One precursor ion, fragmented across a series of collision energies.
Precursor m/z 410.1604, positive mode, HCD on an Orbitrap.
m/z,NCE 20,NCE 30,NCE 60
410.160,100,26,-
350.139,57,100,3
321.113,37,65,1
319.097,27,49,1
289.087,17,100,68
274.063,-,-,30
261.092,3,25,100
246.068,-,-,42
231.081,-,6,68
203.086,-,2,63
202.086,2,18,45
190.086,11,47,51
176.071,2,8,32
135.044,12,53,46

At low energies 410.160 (C23H24NO6+) dominates the spectrum; 261.092 (C18H13O2+) does so at high energies.
1. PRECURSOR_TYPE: [M+H]+
2. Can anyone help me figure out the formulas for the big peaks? 350.139 C21H20NO4+, 321.113 C20H17O4+, 319.097 C20H15O4+, 289.087 C19H13O3+, 261.092 C18H13O2+, 246.068 C17H10O2+, 202.086 C12H12NO2+, 190.086 C11H12NO2+
3. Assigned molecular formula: C23H23NO6
4. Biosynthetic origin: Alkaloids / Tyrosine alkaloids
5. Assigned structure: CC(=O)OC1Cc2cc3c(cc2C2N(C)Cc4c(ccc5c4OCO5)C12C)OCO3
6. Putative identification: Acetylcorynoline
7. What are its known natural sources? Corydalis incisa, Corydalis conspersa, Corydalis taliensis, Corydalis stricta and 5 more
